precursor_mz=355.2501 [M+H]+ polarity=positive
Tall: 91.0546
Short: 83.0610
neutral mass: 354.2420
formula: C21H30N4O
fragments: 91.0546 C7H7+
smiles: CCC1CCC(NC(=O)NCCc2nccn2Cc2ccccc2)CC1
name: 3-[2-(1-benzyl-1H-imidazol-2-yl)ethyl]-1-(4-ethylcyclohexyl)urea
instrument: Bruker timsTOF Pro 2
collision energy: 60 eV
ccs: 198.9
